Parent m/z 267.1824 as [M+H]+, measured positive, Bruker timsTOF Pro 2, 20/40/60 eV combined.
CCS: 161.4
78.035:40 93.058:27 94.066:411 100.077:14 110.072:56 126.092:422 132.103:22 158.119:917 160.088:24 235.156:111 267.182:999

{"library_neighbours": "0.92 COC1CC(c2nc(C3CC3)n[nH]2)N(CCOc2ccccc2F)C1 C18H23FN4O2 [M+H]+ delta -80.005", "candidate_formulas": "C13H22N4O2 (+3.2 ppm), C12H27ClN2O2 (-3.7 ppm), C12H26O6 (+8.2 ppm); 7 CHNOPSFCl formulas within 10 ppm", "formula": "C13H22N4O2", "groups": "methoxy, tertiary amine, pyrrolidine", "smiles": "COCCN1CC(OC)CC1c1nc(C2CC2)n[nH]1"}
